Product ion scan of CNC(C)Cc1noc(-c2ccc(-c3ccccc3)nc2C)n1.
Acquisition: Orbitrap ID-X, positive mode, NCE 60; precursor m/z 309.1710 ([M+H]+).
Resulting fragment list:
Dominant, > 30 % | 168.081 58.065 141.070 167.073 196.076
Intermediate, 5–30 % | 186.092 169.089 153.057 169.065 195.092
Minor, ≤ 5 % | 128.062 97.076 115.054 170.097 56.050 114.103
